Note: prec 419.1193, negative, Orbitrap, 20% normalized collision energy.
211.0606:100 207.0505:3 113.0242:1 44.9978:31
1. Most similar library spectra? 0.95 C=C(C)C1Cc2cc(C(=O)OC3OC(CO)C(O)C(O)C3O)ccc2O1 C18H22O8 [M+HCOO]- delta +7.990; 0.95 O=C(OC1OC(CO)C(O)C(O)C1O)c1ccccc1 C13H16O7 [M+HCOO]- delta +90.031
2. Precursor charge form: [M+HCOO]-
3. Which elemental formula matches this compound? C16H22O10
4. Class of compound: Tannins / Hydrolyzable tannins
5. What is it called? C16H22O10
6. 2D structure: O=C(OC1OC(CO)C(O)C(O)C1O)c1cc(OC)c(OC)c(OC)c1
